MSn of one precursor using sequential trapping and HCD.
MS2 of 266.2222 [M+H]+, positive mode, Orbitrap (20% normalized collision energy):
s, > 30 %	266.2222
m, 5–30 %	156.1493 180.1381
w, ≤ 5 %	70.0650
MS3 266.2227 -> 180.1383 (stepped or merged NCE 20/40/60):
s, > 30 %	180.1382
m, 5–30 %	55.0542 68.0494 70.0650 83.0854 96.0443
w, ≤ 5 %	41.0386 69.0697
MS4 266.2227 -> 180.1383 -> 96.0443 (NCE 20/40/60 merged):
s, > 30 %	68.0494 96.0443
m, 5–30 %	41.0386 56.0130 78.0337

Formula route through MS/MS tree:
C15H28N3O+ -(C4H10N2)-> C11H18NO+ -(C6H12)-> C5H6NO+
formula	C15H27N3O
smiles	O=C(CC1CCCC1)N1CCC(N2CCNCC2)C1
